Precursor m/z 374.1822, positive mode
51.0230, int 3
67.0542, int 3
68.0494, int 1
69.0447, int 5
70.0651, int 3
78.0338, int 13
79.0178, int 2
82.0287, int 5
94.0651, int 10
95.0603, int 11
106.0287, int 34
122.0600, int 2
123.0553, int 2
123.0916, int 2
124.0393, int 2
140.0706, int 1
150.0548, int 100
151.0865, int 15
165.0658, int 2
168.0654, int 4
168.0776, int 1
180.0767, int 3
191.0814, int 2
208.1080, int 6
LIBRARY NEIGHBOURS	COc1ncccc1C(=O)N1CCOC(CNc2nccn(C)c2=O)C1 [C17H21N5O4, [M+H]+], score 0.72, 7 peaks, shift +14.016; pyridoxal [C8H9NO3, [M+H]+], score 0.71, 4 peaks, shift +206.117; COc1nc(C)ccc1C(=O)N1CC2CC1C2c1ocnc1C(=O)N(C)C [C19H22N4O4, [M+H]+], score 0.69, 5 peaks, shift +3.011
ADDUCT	[M+H]+
FORMULA	C18H23N5O4
PRECURSOR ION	C18H24N5O4+
FRAGMENTS	208.1080 C10H14N3O2+; 151.0865 C8H11N2O+; 150.0548 C8H8NO2+; 106.0287 C6H4NO+; 95.0603 C5H7N2+; 94.0651 C6H8N+; 82.0287 C4H4NO+; 78.0338 C5H4N+
GROUPS	secondary amine, pyridine, pyrrolidine, pyrimidine
SMILES	Cn1c(N2CCC(NCc3cc4c(cn3)OCCO4)C2)cc(=O)n(C)c1=O
INSTRUMENT	Orbitrap ID-X
COLLISION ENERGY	NCE 60
